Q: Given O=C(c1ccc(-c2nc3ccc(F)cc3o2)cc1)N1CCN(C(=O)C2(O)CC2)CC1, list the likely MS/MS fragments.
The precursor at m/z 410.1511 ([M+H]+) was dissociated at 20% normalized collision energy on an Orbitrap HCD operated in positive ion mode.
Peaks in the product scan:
+++, over 30%: 240.046
++, 5 to 30%: 324.067
+, up to 5%: 410.151
